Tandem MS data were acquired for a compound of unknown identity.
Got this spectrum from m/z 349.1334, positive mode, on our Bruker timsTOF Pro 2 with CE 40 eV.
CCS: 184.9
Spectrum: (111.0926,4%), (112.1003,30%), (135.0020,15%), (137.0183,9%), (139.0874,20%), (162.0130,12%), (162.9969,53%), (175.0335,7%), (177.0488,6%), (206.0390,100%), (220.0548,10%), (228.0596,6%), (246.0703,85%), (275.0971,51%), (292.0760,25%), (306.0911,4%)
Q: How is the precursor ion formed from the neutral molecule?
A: [M+H]+
Q: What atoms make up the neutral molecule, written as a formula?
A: C16H20N4O3S
Q: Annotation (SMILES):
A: COC(=O)CCN1CCN(C(=O)c2nc3cccnc3s2)CC1C
